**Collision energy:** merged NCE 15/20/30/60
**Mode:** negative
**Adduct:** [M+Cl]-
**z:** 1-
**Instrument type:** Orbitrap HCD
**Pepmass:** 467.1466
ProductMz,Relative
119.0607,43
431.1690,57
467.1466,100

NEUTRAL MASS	432.1773
CANDIDATE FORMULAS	C22H23F3N4O2 (-0.3 ppm), C13H30Cl2N8O4 (+1.1 ppm), C19H24F4N4O3 (-2.9 ppm), C16H28N6O6S (-4.4 ppm); 86 CHNOPSFCl formulas within 5 ppm
FORMULA	C22H23F3N4O2
FRAGMENTS	431.1690 C22H22F3N4O2-; 119.0607 C7H7N2-
NEUTRAL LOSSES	ClH (hydrogen chloride) to 431.1690
RDBE	12
SMILES	Cc1cc(-c2nnc(C3CCC3)o2)c(C)n1CC(=O)NCc1ccccc1C(F)(F)F
